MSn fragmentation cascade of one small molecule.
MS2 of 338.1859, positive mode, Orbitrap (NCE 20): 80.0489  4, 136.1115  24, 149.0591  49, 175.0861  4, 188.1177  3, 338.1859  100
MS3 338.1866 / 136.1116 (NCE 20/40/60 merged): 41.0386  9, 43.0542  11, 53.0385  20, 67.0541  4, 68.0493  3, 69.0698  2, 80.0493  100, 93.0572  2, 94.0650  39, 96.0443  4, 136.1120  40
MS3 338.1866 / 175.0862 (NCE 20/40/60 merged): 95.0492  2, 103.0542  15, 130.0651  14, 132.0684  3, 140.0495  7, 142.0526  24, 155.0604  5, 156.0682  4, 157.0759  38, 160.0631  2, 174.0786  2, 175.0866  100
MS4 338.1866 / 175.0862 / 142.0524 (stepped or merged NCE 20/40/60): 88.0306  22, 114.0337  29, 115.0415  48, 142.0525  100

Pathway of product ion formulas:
C20H24N3O2+, minus C11H10N2O2 gives C9H14N+
C20H24N3O2+, minus C10H13NO gives C10H11N2O+, minus CH5O gives C9H6N2+
Precursor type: [M+H]+. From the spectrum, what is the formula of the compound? C20H23N3O2. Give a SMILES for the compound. Cc1cc(=O)[nH]c2cc(NC(=O)C(CC(C)C)n3cccc3)ccc12.
